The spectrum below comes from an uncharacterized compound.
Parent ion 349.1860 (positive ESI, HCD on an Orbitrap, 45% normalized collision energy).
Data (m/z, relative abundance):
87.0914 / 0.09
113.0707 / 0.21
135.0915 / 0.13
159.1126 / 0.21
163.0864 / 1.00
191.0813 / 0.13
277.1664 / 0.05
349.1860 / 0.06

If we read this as [M+H]+, the neutral should be 349.1860 - 1.0073 = 348.1787 Da.
Taking C17H24N4O4 from the 21 candidates at 5 ppm (-3.0 ppm error, RDBE 8).
Fragment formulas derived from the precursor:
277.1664 C14H21N4O2+, loss of C3H4O2
191.0813 C10H11N2O2+, loss of C7H14N2O2
163.0864 C9H11N2O+, loss of C8H14N2O3
159.1126 C7H15N2O2+, loss of C10H10N2O2
135.0915 C8H11N2+, loss of C9H14N2O4
113.0707 C5H9N2O+, loss of C12H16N2O3
87.0914 C4H11N2+, loss of C13H14N2O4
Parts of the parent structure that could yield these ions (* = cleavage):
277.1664 *N1CCN(C(=O)C2CCc3nn(C)c(=O)cc3C2)CC1
191.0813 *C(=O)C1CCc2nn(C)c(=O)cc2C1
163.0864 *C1CCc2nn(C)c(=O)cc2C1
159.1126 *N1CCN(C(=O)OCC)CC1
Structure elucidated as CCOC(=O)N1CCN(C(=O)C2CCc3nn(C)c(=O)cc3C2)CC1; its formula is C17H24N4O4.
